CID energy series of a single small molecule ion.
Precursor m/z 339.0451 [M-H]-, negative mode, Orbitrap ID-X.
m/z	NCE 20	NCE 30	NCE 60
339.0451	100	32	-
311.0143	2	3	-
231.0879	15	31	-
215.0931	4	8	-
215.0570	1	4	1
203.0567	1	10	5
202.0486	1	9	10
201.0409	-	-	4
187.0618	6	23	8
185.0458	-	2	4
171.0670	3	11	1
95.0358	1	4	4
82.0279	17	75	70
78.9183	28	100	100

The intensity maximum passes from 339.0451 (C13H16BrN4O2-) at low energy to 78.9183 (Br-) at high energy.
Which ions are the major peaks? 231.0879 C11H11N4O2-; 82.0279 C2H2N4-; 78.9183 Br-. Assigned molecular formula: C13H17BrN4O2. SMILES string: CCOc1cc(CNc2ncn[nH]2)cc(Br)c1OCC.
